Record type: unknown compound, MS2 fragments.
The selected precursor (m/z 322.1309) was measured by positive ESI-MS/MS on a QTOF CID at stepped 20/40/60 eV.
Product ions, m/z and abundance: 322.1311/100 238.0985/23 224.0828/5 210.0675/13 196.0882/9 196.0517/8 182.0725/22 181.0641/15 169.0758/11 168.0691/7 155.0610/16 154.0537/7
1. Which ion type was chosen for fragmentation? [M+H]+
2. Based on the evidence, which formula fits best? C17H15N5O2
3. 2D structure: C(#N)c1cnc2ccccc2c1N1CCOC(c2nnc(C)o2)C1
